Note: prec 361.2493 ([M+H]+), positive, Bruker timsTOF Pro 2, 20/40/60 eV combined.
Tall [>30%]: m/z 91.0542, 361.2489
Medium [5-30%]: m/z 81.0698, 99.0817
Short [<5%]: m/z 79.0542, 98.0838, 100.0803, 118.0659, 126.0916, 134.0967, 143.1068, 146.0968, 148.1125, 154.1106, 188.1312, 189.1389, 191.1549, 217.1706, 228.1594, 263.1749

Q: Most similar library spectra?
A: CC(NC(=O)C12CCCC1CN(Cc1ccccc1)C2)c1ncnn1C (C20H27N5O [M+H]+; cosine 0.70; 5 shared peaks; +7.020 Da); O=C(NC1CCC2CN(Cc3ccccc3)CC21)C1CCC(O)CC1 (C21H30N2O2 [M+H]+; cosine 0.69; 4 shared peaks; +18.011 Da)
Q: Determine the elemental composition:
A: C21H32N2O3
Q: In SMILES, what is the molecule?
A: CC(OCC1CCCCO1)C(=O)N1CCCN(Cc2ccccc2)CC1
